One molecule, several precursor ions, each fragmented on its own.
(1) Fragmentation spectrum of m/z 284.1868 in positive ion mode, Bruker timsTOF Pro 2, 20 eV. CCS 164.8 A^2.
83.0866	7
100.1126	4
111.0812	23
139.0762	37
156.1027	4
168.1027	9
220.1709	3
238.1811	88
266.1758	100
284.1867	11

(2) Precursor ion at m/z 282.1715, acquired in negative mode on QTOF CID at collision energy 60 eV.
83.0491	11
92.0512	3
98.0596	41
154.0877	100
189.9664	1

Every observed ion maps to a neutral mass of 283.1795 from 284.1868 as [M+H]+, 283.1788 from 282.1715 as [M-H]-.
{"formula": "C15H25NO4", "fragments": "from the [M+H]+ precursor, 266.1758 C15H24NO3+, 238.1811 C14H24NO2+, 168.1027 C9H14NO2+, 139.0762 C8H11O2+, 111.0812 C7H11O+", "smiles": "C1CCC2(C(=O)NCC(CC)(CC)C(=O)O)CCOC12"}
